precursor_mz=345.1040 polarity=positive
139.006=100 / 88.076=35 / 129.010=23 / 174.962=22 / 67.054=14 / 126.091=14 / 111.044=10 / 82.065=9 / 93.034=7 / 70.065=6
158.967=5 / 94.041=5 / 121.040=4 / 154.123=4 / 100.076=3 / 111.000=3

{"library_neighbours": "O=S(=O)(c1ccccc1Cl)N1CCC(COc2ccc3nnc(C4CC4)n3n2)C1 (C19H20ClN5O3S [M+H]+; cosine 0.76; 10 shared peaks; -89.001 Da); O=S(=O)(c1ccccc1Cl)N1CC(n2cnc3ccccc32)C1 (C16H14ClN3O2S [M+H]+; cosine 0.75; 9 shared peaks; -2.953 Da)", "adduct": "[M+H]+", "candidate_formulas": "C14H13FN8S (-0.2 ppm), C13H15ClF2N6O (+1.0 ppm), C15H21ClN2O3S (+1.7 ppm); 49 CHNOPSFCl formulas within 5 ppm", "formula": "C15H21ClN2O3S", "fragments": "174.962 C6H4ClO2S+; 158.967 C6H4ClOS+; 126.091 C7H12NO+; 93.034 C6H5O+; 88.076 C4H10NO+; 82.065 C5H8N+; 70.065 C4H8N+; 67.054 C5H7+", "diagnostic_ions": "100.076 = methylene-morpholinium", "smiles": "O=S(=O)(NCC1(N2CCOCC2)CCC1)c1ccccc1Cl", "instrument": "Orbitrap ID-X", "collision_energy": "NCE 60%"}
